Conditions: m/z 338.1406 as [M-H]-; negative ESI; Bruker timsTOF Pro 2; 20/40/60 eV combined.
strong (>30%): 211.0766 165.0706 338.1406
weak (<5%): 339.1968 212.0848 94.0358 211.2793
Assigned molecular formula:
C20H21NO4
What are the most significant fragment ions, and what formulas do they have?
165.0706 C13H9-
How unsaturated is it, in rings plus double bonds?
11
Which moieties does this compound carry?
carboxylic acid; amide; benzene ring; morpholine
Tentative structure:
O=C(O)CC1CN(C(=O)c2ccccc2Cc2ccccc2)CCO1
